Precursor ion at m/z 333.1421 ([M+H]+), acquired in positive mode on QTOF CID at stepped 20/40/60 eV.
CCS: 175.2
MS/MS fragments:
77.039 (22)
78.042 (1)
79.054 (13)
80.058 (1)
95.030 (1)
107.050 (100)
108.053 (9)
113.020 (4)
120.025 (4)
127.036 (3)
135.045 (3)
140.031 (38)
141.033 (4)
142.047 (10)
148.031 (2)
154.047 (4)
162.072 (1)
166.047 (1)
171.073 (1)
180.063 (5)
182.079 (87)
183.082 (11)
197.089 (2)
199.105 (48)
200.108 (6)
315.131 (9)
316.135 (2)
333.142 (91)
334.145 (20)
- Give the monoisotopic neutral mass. 332.1336
- What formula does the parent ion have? C18H19F2N2O2+
- For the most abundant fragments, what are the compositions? 199.105 C10H13F2N2+, 182.079 C10H10F2N+, 107.050 C7H7O+
- m/z 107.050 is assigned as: C7H7O+
- Name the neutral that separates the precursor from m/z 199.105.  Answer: C8H6O2
- Substructure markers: 77.039 = phenyl
- Assigned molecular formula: C18H18F2N2O2
- What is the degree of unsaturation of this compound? 10
- Which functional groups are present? amide, phenol, aniline nitrogen, benzene ring, pyrrolidine, aryl fluoride
- 2D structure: O=C(Cc1ccccc1O)NC1CCN(c2ccc(F)cc2F)C1
